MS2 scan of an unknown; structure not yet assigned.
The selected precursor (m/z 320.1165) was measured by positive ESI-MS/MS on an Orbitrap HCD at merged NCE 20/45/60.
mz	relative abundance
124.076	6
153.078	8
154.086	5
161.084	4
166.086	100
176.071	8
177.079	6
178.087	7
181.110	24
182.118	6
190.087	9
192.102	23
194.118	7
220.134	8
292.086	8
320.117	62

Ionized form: [M+H]+. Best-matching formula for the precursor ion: C13H22NO6S+. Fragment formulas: 192.102 C11H14NO2+, 190.087 C11H12NO2+, 181.110 C10H15NO2+, 176.071 C10H10NO2+, 166.086 C9H12NO2+. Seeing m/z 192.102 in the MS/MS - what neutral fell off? C2H8O4S. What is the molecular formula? C13H21NO6S. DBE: 4. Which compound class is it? Benzenoids > Benzene and substituted derivatives > Methoxybenzenes. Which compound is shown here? DAOS. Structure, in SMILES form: CCN(CC(O)CS(=O)(=O)O)c1cc(OC)cc(OC)c1.
